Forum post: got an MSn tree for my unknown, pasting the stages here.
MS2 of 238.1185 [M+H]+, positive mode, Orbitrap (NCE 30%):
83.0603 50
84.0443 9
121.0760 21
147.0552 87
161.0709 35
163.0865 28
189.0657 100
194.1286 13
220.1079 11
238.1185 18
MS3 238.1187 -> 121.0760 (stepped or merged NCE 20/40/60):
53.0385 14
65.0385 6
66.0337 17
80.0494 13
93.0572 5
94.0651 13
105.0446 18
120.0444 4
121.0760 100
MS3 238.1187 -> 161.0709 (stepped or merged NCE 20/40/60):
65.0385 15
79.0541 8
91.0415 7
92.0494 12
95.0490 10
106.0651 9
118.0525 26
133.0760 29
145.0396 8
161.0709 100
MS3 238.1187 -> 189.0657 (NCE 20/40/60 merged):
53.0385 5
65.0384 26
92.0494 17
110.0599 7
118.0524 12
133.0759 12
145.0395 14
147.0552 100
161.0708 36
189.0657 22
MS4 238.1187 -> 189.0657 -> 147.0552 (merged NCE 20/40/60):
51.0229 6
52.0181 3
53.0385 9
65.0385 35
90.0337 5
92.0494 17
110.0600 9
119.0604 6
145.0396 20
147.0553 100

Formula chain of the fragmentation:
C11H16N3O3+ -(C4H7NO3)-> C7H9N2+
C11H16N3O3+ -(C2H7NO2)-> C9H9N2O+
C11H16N3O3+ -(CH7NO)-> C10H9N2O2+ -(C2H2O)-> C8H7N2O+
Q: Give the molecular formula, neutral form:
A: C11H15N3O3
Q: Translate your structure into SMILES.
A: CN1C(=O)CCC(C(=O)O)C1c1ccnn1C
